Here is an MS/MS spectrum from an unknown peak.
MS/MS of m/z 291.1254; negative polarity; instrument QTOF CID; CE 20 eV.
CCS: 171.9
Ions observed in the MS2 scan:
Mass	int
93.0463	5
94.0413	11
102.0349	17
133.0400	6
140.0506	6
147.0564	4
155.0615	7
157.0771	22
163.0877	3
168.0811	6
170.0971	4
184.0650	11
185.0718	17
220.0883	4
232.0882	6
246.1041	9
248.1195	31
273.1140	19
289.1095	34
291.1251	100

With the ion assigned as [M-H]-, the free molecule has mass 291.1254 + 1.0073 = 292.1327.
24 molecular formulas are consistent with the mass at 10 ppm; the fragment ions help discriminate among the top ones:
C9H18ClFN8 -0.1 ppm, 52%
C17H16N4O +0.9 ppm, 88%
C14H17FN4O2 -3.0 ppm, 50%
C9H20N6O3S +3.1 ppm, 47%
With C17H16N4O, the peak at m/z 248.1195 becomes C16H14N3-; with C9H18ClFN8 it stays unassigned.
C17H16N4O accounts for the largest share of fragment intensity and is selected (+0.9 ppm, RDBE 12).
So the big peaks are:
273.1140 C17H13N4-, loss of water (H2O)
248.1195 C16H14N3-, loss of isocyanic acid (CHNO)
185.0718 C11H9N2O-, loss of C6H6N2
157.0771 C10H9N2-, loss of C7H6N2O
102.0349 C7H4N-, loss of C10H11N3O
Result: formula C17H16N4O, SMILES N#Cc1cccc(C2(NC(=O)CCc3cnccn3)CC2)c1
